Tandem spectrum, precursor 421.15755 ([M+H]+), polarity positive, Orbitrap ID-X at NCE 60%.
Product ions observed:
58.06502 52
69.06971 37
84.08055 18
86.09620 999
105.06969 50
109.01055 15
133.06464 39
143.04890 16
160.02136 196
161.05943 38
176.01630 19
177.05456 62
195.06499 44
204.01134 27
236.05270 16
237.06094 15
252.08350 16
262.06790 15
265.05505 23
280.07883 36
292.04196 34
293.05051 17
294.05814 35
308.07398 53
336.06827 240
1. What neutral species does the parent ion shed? C5H11N (piperidine) to 336.06827
2. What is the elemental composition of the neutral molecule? C24H24N2O3S
3. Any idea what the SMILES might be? CCc1cc2c(=O)c(-c3nc4ccccc4s3)coc2c(CN2CCCCC2)c1O
4. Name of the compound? SZL P1-41
